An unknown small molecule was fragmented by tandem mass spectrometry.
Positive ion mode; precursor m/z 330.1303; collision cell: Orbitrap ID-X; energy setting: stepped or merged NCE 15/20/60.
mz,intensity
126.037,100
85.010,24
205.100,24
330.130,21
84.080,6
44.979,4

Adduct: [M+H]+
Neutral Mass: 329.1232
Precursor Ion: C14H24N3O2S2+
Fragments: 205.100 C8H17N2O2S+, 126.037 C6H8NS+, 84.080 C5H10N+
Formula: C14H23N3O2S2
Rdbe: 5
Smiles: Cc1nc(C)c(CN2CCCC(NS(=O)(=O)C3CC3)C2)s1
